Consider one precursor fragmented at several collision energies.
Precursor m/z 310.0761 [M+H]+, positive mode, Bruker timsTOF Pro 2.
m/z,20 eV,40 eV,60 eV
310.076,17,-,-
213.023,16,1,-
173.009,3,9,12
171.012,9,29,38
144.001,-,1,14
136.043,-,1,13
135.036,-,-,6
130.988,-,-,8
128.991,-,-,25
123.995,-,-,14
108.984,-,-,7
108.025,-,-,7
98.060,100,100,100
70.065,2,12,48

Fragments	213.023 C9H7ClFN2O+, 171.012 C7H5ClFN2+, 136.043 C7H5FN2+, 128.991 C6H3ClF+, 98.060 C5H8NO+, 70.065 C4H8N+
Formula	C14H13ClFN3O2
Smiles	O=C1CCCC(Cc2nc(-c3cccc(Cl)c3F)no2)N1
